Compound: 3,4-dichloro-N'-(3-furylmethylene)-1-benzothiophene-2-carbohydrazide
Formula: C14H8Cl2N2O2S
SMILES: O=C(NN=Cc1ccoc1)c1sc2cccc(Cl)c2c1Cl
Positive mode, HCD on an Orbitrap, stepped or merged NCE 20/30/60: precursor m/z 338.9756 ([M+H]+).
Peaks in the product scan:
<Mz>53.038 66.033 94.028 137.034 156.960 165.964 167.979 169.959 182.966 200.932 202.948 227.944 228.928 338.976</Mz>
<i>5 19 71 9 3 3 4 3 5 28 3 5 100 35</i>
<ann>"" "C4H4N+" "C5H4NO+" "C6H5N2O2+" "" "C8H3ClS+" "C8H5ClS+" "" "" "C8H3Cl2S+" "C8H5Cl2S+" "C9H4Cl2NS+" "C9H3Cl2OS+" "C14H9Cl2N2O2S+"</ann>
